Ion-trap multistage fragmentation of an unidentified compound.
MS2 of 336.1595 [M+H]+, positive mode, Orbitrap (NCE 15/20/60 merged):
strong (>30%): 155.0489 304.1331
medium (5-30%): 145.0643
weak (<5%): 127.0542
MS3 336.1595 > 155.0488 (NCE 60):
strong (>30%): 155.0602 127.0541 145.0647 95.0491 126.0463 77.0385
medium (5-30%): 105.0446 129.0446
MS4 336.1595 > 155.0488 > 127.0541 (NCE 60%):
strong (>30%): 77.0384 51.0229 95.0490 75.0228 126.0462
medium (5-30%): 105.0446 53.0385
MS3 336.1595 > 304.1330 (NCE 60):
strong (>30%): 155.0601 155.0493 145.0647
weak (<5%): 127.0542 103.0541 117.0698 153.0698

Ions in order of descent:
C21H22NO3+ -(C10H15NO2)-> C11H7O+ -(CO)-> C10H7+
C21H22NO3+ -(CH4O)-> C20H18NO2+
formula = C21H21NO3
smiles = COc1cccc(C(CNC(=O)c2cccc3ccccc23)OC)c1
